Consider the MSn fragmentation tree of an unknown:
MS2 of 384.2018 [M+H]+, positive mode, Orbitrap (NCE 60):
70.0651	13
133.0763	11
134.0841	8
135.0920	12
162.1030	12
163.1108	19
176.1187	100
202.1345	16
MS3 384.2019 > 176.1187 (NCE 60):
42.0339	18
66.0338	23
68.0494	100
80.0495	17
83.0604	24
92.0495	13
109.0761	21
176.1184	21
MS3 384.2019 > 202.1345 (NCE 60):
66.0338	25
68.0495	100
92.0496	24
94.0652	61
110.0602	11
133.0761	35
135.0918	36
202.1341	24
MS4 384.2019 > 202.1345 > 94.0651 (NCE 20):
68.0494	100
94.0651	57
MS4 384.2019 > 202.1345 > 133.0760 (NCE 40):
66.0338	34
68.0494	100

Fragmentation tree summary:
C18H25F3N5O+ -(C8H11F3N2O)-> C10H14N3+
{"formula": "C18H24F3N5O", "smiles": "Cc1cc(N2CCN(C3CCN(CC(F)(F)F)C3=O)CC2)nc(C2CC2)n1", "name": "3-[4-(2-cyclopropyl-6-methylpyrimidin-4-yl)piperazin-1-yl]-1-(2,2,2-trifluoroethyl)pyrrolidin-2-one"}
